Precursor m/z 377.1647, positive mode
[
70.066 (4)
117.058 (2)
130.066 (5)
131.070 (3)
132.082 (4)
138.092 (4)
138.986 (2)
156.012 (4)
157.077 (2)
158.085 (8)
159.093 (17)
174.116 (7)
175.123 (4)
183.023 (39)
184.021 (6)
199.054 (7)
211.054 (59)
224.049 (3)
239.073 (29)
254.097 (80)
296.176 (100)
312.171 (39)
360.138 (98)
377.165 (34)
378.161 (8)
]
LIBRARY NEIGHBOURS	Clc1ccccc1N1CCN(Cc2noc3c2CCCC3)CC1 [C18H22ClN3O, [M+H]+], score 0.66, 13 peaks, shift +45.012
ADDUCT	[M+H]+
FORMULA	C18H24N4O3S
FRAGMENTS	360.138 C18H22N3O3S+; 296.176 C18H22N3O+; 254.097 C11H16N3O2S+
NEUTRAL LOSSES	H3N (ammonia) to 360.138
RDBE	9
SMILES	S(N)(=O)(=O)c1ccc(N2CCN(Cc3noc4c3CCCC4)CC2)cc1
NAME	4-{4-[(4,5,6,7-tetrahydro-1,2-benzoxazol-3-yl)methyl]piperazin-1-yl}benzene-1-sulfonamide
INSTRUMENT	Bruker timsTOF Pro 2
COLLISION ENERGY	20/40/60 eV combined
CCS	202.5
